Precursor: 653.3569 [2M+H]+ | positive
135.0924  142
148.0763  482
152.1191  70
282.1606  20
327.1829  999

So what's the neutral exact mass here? 326.1743. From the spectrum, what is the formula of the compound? C18H22N4O2. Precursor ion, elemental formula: C36H45N8O4+. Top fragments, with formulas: 327.1829 C18H23N4O2+; 152.1191 C8H14N3+; 148.0763 C9H10NO+; 135.0924 C8H11N2+. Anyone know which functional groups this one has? amide, secondary amine, benzene ring, pyrazole. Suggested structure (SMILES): Cn1nc(CNC(=O)C2NCCOc3ccccc32)cc1C1CC1. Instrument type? Bruker timsTOF Pro 2. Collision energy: stepped 20/40/60 eV. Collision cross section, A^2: 253.7.
